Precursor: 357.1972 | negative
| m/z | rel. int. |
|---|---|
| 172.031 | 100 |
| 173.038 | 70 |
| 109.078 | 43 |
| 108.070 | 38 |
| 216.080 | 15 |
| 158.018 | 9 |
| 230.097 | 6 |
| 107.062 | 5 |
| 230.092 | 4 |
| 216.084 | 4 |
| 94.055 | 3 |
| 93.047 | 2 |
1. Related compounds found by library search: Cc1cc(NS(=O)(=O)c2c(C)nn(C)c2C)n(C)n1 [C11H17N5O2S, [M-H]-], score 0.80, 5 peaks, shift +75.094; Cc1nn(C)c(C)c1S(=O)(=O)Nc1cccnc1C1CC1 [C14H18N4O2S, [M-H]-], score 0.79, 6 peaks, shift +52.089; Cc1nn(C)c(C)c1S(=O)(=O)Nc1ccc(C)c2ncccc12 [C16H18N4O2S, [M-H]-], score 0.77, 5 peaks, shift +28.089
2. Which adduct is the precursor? [M-H]-
3. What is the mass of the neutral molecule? 358.2039
4. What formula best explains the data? C16H30N4O3S
5. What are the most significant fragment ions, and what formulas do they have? 230.097 C9H16N3O2S-, 216.080 C8H14N3O2S-, 173.038 C6H9N2O2S-, 172.031 C6H8N2O2S-, 109.078 C6H9N2-, 108.070 C6H8N2-, 107.062 C6H7N2-, 94.055 C5H6N2-
6. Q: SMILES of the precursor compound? CCN(CC)S(=O)(=O)c1c(C)nn(CC(=O)NC(C)(C)CC)c1C
7. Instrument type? Bruker timsTOF Pro 2
8. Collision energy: 40 eV
9. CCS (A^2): 184.3
